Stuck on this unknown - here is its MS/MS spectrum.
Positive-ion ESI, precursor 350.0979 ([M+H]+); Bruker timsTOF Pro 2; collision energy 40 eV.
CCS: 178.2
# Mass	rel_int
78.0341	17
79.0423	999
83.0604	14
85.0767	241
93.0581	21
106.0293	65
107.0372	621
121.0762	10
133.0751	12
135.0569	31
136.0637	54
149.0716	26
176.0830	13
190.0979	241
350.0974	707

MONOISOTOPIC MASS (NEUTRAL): 349.0896
Identify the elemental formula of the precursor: C16H17FN3O3S+
Which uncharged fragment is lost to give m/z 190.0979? C6H5FO2S
Q: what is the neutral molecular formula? C16H16FN3O3S
Q: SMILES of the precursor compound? O=C(c1ccncc1)N1CCN(S(=O)(=O)c2ccccc2F)CC1
